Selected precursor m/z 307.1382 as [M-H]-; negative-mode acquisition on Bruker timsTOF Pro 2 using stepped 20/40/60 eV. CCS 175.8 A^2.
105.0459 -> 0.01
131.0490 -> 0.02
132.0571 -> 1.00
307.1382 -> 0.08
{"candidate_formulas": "C15H18F2N4O (+2.0 ppm), C15H21FN4S (-5.3 ppm), C11H25N4O2PS (+6.1 ppm); 27 CHNOPSFCl formulas within 10 ppm", "formula": "C15H18F2N4O", "fragments": "132.0571 C7H6N3-", "smiles": "FC1(F)CCC(CCNC(=O)Nc2ccc3nccn3c2)C1"}
